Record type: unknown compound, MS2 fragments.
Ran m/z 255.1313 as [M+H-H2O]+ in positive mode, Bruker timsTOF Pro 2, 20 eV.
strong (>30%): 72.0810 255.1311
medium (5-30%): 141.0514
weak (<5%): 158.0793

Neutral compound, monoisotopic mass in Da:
272.1336
Precursor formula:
C13H17F2N2O+
Which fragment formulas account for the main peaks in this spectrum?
141.0514 C8H7F2+, 72.0810 C4H10N+
m/z 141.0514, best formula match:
C8H7F2+
Neutral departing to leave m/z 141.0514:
C5H10N2O
Molecular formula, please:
C13H18F2N2O2
Rings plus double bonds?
5
Which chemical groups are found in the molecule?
alcohol; urea; benzene ring; aryl fluoride
Enter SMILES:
CC(C)(O)CNC(=O)NCCc1cc(F)ccc1F
Compound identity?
1-[2-(2,5-difluorophenyl)ethyl]-3-(2-hydroxy-2-methylpropyl)urea
